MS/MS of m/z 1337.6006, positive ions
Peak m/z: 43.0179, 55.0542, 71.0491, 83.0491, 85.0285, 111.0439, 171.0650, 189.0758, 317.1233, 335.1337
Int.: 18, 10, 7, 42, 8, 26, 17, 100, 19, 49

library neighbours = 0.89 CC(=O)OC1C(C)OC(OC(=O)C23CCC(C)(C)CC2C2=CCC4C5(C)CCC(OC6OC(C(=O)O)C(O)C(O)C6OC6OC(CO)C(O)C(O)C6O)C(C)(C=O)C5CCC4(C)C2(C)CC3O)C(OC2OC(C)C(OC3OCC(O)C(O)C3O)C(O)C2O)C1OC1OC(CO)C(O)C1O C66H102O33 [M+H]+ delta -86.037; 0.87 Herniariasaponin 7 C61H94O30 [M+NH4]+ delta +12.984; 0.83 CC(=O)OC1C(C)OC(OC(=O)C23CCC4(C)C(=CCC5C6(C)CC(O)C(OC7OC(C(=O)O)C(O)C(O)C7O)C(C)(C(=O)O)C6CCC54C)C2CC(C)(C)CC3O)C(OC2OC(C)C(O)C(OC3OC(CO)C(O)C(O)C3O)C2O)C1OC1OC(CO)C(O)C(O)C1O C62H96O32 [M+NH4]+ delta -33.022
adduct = [M+H]+
formula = C62H96O31
fragments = 335.1337 C14H23O9+, 317.1233 C14H21O8+, 189.0758 C8H13O5+, 85.0285 C4H5O2+, 83.0491 C5H7O+, 71.0491 C4H7O+, 55.0542 C4H7+, 43.0179 C2H3O+
class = Lipids and lipid-like molecules > Prenol lipids > Terpene glycosides
np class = Terpenoids > Triterpenoids > Oleanane triterpenoids
name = Herniariasaponin 3
smiles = CC(=O)OC1C(C)OC(OC(=O)C23CCC(C)(C)CC2C2=CCC4C5(C)CC(O)C(OC6OC(C(=O)O)C(O)C(O)C6O)C(C)(C(=O)O)C5CCC4(C)C2(C)CC3)C(OC2OC(C)C(O)C(OC3OC(CO)C(O)C(O)C3O)C2O)C1OC1OC(CO)C(O)C(O)C1O
reported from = Herniaria glabra
instrument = Orbitrap ID-X, MSn scans merged into one pseudo-MS2
collision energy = stepped or merged NCE 15/20/40/60
